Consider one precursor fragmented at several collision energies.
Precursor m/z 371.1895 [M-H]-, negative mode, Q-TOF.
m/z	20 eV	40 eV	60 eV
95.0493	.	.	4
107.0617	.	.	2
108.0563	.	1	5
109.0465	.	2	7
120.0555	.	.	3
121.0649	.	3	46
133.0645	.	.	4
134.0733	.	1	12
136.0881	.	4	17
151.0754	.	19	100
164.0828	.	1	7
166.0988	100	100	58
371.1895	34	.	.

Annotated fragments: 166.0988 C8H12N3O-; 136.0881 C7H10N3-. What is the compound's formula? C20H25FN4O2. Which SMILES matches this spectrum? Cn1nc(C2CCCO2)cc1NC(=O)N1CCCC1Cc1cccc(F)c1.
